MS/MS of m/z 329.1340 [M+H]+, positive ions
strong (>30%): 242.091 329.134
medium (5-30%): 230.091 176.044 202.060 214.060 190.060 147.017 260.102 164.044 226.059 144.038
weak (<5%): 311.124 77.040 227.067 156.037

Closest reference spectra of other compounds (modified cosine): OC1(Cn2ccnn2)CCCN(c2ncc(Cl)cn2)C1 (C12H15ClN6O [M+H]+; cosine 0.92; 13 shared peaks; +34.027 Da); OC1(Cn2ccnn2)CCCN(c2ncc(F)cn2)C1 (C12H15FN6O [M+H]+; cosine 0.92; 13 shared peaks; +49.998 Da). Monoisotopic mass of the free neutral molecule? 328.1259. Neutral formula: C13H15F3N6O. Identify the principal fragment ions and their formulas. 242.091 C11H11F3N3+, 230.091 C10H11F3N3+, 176.044 C6H5F3N3+. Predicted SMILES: c1(C(F)(F)F)ccnc(N2CCCC(O)(Cn3ccnn3)C2)n1. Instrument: Bruker timsTOF Pro 2. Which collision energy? stepped 20/40/60 eV. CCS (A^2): 165.9.
